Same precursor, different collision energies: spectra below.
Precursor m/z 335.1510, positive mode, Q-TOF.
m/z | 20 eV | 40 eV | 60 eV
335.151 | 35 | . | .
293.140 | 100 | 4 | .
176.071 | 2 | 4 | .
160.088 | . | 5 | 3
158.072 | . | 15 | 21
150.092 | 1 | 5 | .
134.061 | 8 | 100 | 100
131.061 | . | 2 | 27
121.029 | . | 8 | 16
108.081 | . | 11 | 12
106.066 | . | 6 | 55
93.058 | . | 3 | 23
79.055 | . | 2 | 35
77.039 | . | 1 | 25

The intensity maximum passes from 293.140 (C17H17N4O+) at low energy to 134.061 (C8H8NO+) at high energy.
Identify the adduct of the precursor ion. [M+H]+
Label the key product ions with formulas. 293.140 C17H17N4O+, 158.072 C9H8N3+, 134.061 C8H8NO+, 131.061 C8H7N2+, 108.081 C7H10N+, 106.066 C7H8N+, 93.058 C6H7N+, 79.055 C6H7+
Formula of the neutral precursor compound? C19H18N4O2
2D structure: CC(=O)N(C)c1ccc(C(=O)Nc2ccc(-c3cc[nH]n3)cc2)cc1
